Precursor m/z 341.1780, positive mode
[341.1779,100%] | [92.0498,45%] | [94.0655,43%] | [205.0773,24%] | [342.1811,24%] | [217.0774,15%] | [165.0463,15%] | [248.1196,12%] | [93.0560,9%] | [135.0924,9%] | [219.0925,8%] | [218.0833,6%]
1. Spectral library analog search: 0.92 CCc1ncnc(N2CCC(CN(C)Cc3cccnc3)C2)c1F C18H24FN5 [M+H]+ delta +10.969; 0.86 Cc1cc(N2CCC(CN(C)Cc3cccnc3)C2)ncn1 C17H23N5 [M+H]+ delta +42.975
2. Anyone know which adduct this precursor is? [M+H]+
3. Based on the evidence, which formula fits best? C19H21FN4O
4. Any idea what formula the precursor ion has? C19H22FN4O+
5. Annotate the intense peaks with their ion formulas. 248.1196 C13H15FN3O+, 219.0925 C12H12FN2O+, 217.0774 C12H10FN2O+, 205.0773 C11H10FN2O+, 165.0463 C8H6FN2O+, 94.0655 C6H8N+, 92.0498 C6H6N+
6. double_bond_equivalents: 11
7. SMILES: CN(Cc1cccnc1)CC1CCN(c2nc3cc(F)ccc3o2)C1
8. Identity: {[1-(5-fluoro-1,3-benzoxazol-2-yl)pyrrolidin-3-yl]methyl}(methyl)[(pyridin-3-yl)methyl]amine
9. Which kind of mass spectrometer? Bruker timsTOF Pro 2
10. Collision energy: stepped 20/40/60 eV
11. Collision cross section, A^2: 173.7
